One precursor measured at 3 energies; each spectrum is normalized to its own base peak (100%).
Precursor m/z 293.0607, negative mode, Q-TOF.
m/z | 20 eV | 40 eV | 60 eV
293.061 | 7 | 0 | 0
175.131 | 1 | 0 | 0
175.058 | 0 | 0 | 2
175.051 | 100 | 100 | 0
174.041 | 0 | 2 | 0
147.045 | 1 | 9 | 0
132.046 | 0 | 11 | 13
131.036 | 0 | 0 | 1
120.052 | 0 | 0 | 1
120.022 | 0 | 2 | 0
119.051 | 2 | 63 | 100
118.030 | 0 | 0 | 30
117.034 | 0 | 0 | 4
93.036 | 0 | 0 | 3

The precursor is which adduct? [M-H]-. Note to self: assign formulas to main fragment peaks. 175.051 C9H7N2O2-, 132.046 C8H6NO-, 118.030 C7H4NO-. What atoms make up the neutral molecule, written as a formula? C13H14N2O4S. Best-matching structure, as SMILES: O=C(Cc1noc2ccccc12)NC1CCS(=O)(=O)C1.
